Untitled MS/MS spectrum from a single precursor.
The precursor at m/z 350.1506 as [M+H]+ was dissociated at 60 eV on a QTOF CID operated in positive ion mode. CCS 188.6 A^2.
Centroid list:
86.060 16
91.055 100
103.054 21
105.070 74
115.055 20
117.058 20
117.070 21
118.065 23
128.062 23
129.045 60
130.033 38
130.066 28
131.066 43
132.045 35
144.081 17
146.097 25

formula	C20H19N3O3
smiles	O=C(Cn1cnc2ccccc2c1=O)N1CCOC(c2ccccc2)C1
